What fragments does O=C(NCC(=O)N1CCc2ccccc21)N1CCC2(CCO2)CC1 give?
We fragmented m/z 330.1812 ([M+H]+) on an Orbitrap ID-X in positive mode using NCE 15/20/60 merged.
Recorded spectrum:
**faint (up to 5%)** 81.0696 [C6H9+]	95.0489 [C6H7O+]	128.1069 [C7H14NO+]
**moderate (5 to 30%)** 42.0337 [C2H4N+]	91.0540 [C7H7+]	93.0697 [C7H9+]	119.0728 [C8H9N+]	120.0806 [C8H10N+]	124.0756 [C7H10NO+]	132.0807 [C9H10N+]	146.0600 [C9H8NO+]	154.0862 [C8H12NO2+]	181.0972 [C9H13N2O2+]	183.1129 [C9H15N2O2+]	203.0816 [C11H11N2O2+]
**intense (over 30%)** 211.1078 [C10H15N2O3+]
